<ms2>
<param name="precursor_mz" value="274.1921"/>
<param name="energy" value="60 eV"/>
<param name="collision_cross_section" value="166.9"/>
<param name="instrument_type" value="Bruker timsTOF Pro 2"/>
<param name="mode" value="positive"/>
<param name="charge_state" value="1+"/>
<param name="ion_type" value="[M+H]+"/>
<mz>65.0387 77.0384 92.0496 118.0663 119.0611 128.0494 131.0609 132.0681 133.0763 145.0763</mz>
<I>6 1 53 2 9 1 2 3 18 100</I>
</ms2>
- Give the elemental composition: C16H23N3O
- Substructure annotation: amide, benzene ring, imidazole
- Which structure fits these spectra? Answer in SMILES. CC(C)C(=O)NCCc1nc2ccccc2n1C(C)C
